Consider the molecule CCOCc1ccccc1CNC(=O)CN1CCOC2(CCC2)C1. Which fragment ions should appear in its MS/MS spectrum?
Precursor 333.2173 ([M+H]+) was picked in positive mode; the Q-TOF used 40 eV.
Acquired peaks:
mz = [140.1076, 105.0703, 132.0814, 138.0918, 110.0968, 112.0762, 118.0655, 120.0813]
int = [100, 19, 11, 10, 7, 6, 5, 4]
label = ["C8H14NO+", "C8H9+", "C9H10N+", "C8H12NO+", "C7H12N+", "C6H10NO+", "C8H8N+", "C8H10N+"]
